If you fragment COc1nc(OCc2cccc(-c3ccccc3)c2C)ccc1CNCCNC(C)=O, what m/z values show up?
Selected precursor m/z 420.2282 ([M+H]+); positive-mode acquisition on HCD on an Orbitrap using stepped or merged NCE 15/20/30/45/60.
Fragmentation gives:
High (>30%): 166.0779 [C13H10+], 181.1013 [C14H13+] | Mid (5-30%): 165.0702 [C13H9+], 318.1489 [C21H20NO2+] | Low (<5%): 153.0701 [C12H9+], 179.0859 [C14H11+]
